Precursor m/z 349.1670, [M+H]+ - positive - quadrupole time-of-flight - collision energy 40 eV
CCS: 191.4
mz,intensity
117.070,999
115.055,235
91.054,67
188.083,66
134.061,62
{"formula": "C20H20N4O2", "name": "N-{[5-(4-methoxyphenyl)-1H-1,2,4-triazol-3-yl]methyl}-1-phenylcyclopropane-1-carboxamide", "smiles": "COc1ccc(-c2nc(CNC(=O)C3(c4ccccc4)CC3)n[nH]2)cc1"}
